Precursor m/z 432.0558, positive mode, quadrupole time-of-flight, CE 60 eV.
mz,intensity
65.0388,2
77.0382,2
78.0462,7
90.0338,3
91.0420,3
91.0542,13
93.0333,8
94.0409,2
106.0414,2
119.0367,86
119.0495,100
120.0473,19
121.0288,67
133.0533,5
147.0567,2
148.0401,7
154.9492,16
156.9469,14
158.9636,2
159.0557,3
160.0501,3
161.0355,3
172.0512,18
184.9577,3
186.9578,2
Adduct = [M+H]+
Neutral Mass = 431.0481
Formula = C19H18BrN3O4
Fragments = 120.0473 C7H6NO+; 119.0495 C8H7O+; 119.0367 C7H5NO+
Smiles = CC(C)Oc1ccc(-c2nonc2NC(=O)COc2ccc(Br)cc2)cc1
